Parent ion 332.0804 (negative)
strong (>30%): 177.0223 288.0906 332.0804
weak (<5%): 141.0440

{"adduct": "[M-H]-", "formula": "C16H16ClN3O3", "rdbe": "10", "smiles": "c1cc(C(=O)N2CCC(C)(C(=O)O)C2)nn1-c1cccc(Cl)c1", "instrument": "Bruker timsTOF Pro 2", "collision_energy": "20 eV", "ccs": "191.2"}
